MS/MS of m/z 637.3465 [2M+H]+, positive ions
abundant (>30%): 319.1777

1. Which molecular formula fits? C16H22N4O3
2. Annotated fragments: 319.1777 C16H23N4O3+
3. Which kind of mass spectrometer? Bruker timsTOF Pro 2
4. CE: 20 eV
